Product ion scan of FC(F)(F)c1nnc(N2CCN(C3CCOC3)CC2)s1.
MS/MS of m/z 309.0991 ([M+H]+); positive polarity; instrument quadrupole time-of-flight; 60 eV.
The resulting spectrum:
mz,intensity
68.050,54
70.065,47
71.049,114
71.991,106
74.006,45
81.045,40
83.061,55
86.006,312
86.061,79
95.060,36
100.021,49
127.032,51
137.033,43
148.999,70
152.974,177
169.005,183
170.000,54
196.015,999
198.011,43
222.031,479
